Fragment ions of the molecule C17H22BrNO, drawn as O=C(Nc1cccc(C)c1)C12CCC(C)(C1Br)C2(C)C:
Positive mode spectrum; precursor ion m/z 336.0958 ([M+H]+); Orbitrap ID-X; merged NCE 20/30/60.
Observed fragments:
tall (above 30% of base peak): m/z 336.096 [C17H23BrNO+],256.170 [C17H22NO+],123.117 [C9H15+]
medium (5-30%): m/z 200.107 [C13H14NO+],149.096 [C10H13O+],134.060 [C8H8NO+],121.101 [C9H13+],106.065 [C7H8N+],93.070 [C7H9+],91.054 [C7H7+],81.070 [C6H9+],79.054 [C6H7+]
